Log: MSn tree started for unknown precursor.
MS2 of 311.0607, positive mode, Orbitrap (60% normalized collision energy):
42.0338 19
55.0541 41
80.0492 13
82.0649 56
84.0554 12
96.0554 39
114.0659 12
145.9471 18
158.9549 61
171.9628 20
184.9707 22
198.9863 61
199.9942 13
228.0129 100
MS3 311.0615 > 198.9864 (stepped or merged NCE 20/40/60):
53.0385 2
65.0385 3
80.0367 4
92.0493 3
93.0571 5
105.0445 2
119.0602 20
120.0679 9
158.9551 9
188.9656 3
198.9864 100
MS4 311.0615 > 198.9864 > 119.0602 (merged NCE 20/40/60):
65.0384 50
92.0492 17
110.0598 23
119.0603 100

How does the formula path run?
C11H16BrN6+ -(C4H8N4)-> C7H8BrN2+ -(BrH)-> C7H7N2+
ADDUCT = [M+H]+
FORMULA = C11H15BrN6
NAME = 5-({3-[(4-bromo-1H-pyrazol-1-yl)methyl]azetidin-1-yl}methyl)-1-methyl-1H-1,2,4-triazole
SMILES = Cn1ncnc1CN1CC(Cn2cc(Br)cn2)C1
